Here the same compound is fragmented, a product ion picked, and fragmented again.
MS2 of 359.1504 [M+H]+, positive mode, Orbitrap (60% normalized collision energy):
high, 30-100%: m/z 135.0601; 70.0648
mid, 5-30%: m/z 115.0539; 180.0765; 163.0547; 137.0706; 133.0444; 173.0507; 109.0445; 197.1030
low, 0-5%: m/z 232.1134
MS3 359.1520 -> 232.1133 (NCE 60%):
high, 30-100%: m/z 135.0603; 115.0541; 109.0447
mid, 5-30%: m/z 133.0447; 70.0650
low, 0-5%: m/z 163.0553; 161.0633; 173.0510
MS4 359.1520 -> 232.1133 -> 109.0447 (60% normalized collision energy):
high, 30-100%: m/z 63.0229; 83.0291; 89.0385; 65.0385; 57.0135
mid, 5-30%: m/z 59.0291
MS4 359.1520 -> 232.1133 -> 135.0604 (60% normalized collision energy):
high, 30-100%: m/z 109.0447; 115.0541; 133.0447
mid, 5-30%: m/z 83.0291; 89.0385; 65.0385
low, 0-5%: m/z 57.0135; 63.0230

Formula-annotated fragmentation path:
C18H20FN4O3+ -(C4H5N3O2)-> C14H15FNO+ -(C5H7NO)-> C9H8F+
{"formula": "C18H19FN4O3", "smiles": "O=C(CC=Cc1ccccc1F)NC1CCN(c2cc(=O)[nH]c(=O)[nH]2)C1"}
